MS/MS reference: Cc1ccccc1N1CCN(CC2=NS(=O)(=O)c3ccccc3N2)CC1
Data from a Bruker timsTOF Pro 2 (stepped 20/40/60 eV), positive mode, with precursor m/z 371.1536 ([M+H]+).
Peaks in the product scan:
{"peak_list": [[371.154, 100, "C19H23N4O2S+"], [189.139, 60, "C12H17N2+"], [146.097, 31, "C10H12N+"], [174.116, 16, "C11H14N2+"], [118.065, 9, "C8H8N+"], [131.073, 6, "C9H9N+"], [130.066, 3, "C9H8N+"], [173.108, 3, "C11H13N2+"], [70.066, 3, "C4H8N+"], [91.055, 2, "C7H7+"]]}
CCS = 183.9
